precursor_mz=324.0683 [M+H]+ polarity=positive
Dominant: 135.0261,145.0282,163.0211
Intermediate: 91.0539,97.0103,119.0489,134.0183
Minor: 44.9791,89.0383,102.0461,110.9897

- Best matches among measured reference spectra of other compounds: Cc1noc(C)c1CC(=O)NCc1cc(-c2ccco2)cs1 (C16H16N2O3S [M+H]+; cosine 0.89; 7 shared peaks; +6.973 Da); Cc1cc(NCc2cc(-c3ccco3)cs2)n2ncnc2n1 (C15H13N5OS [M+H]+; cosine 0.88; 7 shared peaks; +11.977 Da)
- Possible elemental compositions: C10H17N3O5S2 (+0.2 ppm), C19H6FN5 (+0.9 ppm), C18H13NO3S (-1.8 ppm), C11H16ClFN3O3P (+2.6 ppm); 39 CHNOPSFCl formulas within 5 ppm
- Formula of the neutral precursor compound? C18H13NO3S
- Any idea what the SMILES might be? O=C(NCc1cc(-c2ccco2)cs1)c1cc2ccccc2o1
- Instrument: Orbitrap ID-X
- Which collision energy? NCE 60%
